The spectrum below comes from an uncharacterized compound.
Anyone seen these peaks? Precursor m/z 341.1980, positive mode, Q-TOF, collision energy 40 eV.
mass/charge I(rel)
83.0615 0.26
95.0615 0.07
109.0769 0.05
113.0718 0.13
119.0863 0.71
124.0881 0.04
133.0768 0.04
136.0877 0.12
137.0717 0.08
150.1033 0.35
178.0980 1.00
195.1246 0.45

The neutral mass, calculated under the [M+H]+ assumption, is 341.1980 - 1.0073 = 340.1907 Da.
Of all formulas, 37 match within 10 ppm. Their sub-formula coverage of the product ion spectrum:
C16H25FN4O3 -1.0 ppm, 100%
C19H24N4O2 +2.3 ppm, 100%
C12H21FN10O +6.9 ppm, 100%
Coverage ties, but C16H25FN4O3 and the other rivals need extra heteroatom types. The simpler C19H24N4O2 is right (+2.3 ppm; RDBE 10).
Fragment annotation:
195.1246 C9H15N4O+, loss of C10H10O
178.0980 C9H12N3O+, loss of C10H13NO
150.1033 C8H12N3+, loss of C11H13NO2
136.0877 C7H10N3+, loss of C12H15NO2
119.0863 C9H11+, loss of C10H14N4O2
113.0718 C5H9N2O+, loss of C14H16N2O
83.0615 C4H7N2+, loss of C15H18N2O2
Top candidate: 2-(2,5-dimethylphenyl)-N-[(2R,3R)-2-(1-methyl-1H-imidazol-5-yl)-6-oxopiperidin-3-yl]acetamide, C19H24N4O2, SMILES Cc1ccc(C)c(CC(=O)NC2CCC(=O)NC2c2cncn2C)c1
